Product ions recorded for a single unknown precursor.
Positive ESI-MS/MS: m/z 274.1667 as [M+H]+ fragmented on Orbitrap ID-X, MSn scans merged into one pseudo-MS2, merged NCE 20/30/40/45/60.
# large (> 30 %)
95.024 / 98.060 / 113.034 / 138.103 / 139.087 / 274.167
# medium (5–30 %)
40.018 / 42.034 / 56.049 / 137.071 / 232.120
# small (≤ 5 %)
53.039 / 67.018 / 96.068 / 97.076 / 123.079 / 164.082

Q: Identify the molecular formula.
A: C14H19N5O
Q: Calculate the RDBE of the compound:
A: 8
Q: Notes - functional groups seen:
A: amide; pyrazole; pyrimidine
Q: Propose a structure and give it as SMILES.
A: CCc1cc(NC(=O)c2ccnn2C(C)C)nc(C)n1
